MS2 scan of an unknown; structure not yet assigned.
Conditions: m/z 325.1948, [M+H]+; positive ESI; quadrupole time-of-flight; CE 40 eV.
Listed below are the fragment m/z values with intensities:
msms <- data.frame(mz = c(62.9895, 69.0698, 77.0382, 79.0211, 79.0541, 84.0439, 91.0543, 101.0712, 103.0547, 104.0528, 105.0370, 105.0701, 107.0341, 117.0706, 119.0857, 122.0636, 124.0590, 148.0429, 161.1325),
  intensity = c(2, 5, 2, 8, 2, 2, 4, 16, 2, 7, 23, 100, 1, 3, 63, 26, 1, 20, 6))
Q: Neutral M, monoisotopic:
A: 324.1871
Q: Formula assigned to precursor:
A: C17H29N2O2S+
Q: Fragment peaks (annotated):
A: 161.1325 C12H17+, 148.0429 C5H10NO2S+, 122.0636 C4H12NOS+, 105.0701 C8H9+, 105.0370 C4H9OS+, 104.0528 C4H10NS+, 101.0712 C4H9N2O+, 79.0211 C2H7OS+
Q: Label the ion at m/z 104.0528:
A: C4H10NS+
Q: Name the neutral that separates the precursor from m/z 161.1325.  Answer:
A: C5H12N2O2S
Q: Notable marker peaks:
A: 91.0543 = benzyl/tropylium, 77.0382 = phenyl
Q: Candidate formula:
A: C17H28N2O2S
Q: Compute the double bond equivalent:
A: 5
Q: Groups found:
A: urea; benzene ring
Q: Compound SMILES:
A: Cc1cccc(C(NC(=O)NC(C)CS(C)=O)C(C)(C)C)c1
Q: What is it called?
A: 1-[2,2-dimethyl-1-(3-methylphenyl)propyl]-3-(1-methanesulfinylpropan-2-yl)urea
